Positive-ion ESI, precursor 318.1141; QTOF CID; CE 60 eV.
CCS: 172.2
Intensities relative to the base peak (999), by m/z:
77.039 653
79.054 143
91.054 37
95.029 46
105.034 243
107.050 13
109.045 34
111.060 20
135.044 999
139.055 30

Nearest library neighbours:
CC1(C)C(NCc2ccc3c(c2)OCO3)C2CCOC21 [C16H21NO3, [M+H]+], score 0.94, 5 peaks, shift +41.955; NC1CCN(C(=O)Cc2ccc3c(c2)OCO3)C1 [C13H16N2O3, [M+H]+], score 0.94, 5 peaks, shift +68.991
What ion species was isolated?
[M+H]+
Determine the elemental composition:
C17H16FNO4
Are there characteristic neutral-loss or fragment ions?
135.044 = methylenedioxybenzyl or methoxybenzoyl; 109.045 = fluorobenzyl; 91.054 = benzyl/tropylium; 77.039 = phenyl
What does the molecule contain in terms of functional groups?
amide; benzene ring; aryl fluoride
Deduced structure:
CC(Oc1ccccc1F)C(=O)NCc1ccc2c(c1)OCO2
